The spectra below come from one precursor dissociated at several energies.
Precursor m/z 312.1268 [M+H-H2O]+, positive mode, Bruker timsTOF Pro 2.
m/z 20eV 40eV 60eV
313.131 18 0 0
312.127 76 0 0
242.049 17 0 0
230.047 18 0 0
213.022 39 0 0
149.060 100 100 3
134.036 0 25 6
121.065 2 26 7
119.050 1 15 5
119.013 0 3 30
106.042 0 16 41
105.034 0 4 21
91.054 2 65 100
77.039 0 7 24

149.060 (C9H9O2+) rules the low-energy spectrum, and 91.054 (C7H7+) rules the high-energy one.
{"fragments": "230.047 C9H12NO4S+, 213.022 C9H9O4S+, 149.060 C9H9O2+, 134.036 C8H6O2+, 121.065 C8H9O+, 119.050 C8H7O+, 106.042 C7H6O+, 105.034 C7H5O+", "formula": "C15H23NO5S", "smiles": "c1(C(=O)OC)cccc(S(=O)(=O)NC(C)(C)C(C)(C)O)c1C", "name": "methyl 3-[(3-hydroxy-2,3-dimethylbutan-2-yl)sulfamoyl]-2-methylbenzoate"}
